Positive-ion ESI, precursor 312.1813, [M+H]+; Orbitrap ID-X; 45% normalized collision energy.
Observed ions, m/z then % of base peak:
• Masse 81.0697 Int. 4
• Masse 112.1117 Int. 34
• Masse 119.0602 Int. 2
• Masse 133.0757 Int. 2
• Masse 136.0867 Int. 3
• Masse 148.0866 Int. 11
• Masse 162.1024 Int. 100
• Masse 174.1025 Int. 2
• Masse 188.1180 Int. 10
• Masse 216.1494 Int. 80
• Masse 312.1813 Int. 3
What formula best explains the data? C17H21N5O. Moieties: piperidine; pyrimidine. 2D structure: c1cc(N2CCCC(COc3ncccn3)C2)nc(C2CC2)n1.
